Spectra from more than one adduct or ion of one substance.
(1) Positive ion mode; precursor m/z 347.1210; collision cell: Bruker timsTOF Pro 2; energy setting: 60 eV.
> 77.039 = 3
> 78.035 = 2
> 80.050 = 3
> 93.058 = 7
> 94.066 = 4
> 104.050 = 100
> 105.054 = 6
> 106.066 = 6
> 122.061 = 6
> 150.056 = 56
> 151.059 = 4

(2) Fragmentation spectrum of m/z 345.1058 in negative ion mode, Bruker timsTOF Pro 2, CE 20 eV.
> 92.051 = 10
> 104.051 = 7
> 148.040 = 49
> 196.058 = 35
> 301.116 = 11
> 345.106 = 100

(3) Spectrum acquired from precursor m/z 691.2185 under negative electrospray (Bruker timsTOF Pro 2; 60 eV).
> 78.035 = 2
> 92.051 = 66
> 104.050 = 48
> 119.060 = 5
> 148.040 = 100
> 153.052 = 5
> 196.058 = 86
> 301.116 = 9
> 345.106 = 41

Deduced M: 346.1137 from 347.1210 as [M+H]+, 346.1131 from 345.1058 as [M-H]-, 346.1129 from 691.2185 as [2M-H]-.
Give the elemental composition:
C18H16F2N2O3
Top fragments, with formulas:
from the [2M-H]- precursor, 301.116 C17H15F2N2O-; 196.058 C10H8F2NO-; 148.040 C8H6NO2-; 104.050 C7H6N-; 92.051 C6H6N-
What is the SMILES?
O=C(O)C(Cc1ccncc1)NC(=O)C1CC1c1ccc(F)c(F)c1
